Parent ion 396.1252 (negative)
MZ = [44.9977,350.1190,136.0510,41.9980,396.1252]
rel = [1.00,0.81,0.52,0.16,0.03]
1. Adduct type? [M+HCOO]-
2. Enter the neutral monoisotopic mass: 351.1262
3. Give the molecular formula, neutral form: C16H19ClFN5O
4. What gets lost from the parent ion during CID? CH2O2 (formic acid from the adduct) to 350.1190
5. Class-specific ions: 41.9980 = cyanate
6. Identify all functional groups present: aniline nitrogen; urea; benzene ring; piperazine; pyrazole; aryl fluoride; aryl chloride
7. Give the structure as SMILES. Cc1cc(CNC(=O)N2CCN(c3ccc(F)cc3Cl)CC2)n[nH]1
8. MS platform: Orbitrap ID-X
9. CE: 15% (normalized)
